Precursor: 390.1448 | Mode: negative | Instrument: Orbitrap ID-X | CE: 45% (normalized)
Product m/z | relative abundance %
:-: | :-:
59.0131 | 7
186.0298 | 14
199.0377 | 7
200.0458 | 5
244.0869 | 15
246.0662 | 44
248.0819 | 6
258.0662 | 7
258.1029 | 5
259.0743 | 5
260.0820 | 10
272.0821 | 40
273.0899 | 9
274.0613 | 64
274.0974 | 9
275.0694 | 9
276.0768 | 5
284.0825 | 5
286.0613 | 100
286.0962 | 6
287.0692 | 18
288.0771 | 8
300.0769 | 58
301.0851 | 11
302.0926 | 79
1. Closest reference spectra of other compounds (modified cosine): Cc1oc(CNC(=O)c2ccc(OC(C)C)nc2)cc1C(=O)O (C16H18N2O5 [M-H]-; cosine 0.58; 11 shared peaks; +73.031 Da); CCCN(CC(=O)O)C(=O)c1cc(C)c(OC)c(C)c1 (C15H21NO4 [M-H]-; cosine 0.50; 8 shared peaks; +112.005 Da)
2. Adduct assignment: [M-H]-
3. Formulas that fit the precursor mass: C16H32Cl2FNO2S (+1.5 ppm), C22H21N3O4 (-2.9 ppm), C13H23FN7O4P (-3.2 ppm); 57 CHNOPSFCl formulas within 5 ppm
4. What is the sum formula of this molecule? C22H21N3O4
5. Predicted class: Benzodiazines
6. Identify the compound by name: Icotinib
7. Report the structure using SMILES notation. C#Cc1cccc(Nc2ncnc3cc4c(cc23)OCCOCCOCCO4)c1
